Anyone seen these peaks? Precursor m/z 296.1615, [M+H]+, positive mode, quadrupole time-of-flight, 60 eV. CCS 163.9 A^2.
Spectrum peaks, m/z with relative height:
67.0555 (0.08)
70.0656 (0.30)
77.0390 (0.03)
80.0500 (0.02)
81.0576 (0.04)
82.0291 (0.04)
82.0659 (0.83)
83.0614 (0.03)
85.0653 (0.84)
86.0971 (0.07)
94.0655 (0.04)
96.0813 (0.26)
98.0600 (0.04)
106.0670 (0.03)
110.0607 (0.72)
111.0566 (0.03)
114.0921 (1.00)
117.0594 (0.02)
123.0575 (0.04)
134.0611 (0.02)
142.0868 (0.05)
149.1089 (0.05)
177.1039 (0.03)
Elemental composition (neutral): C14H21N3O4
Structure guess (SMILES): CCc1ncc(CNC(=O)CN2CCCCC(O)C2=O)o1
Identified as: N-[(2-ethyl-1,3-oxazol-5-yl)methyl]-2-(3-hydroxy-2-oxoazepan-1-yl)acetamide
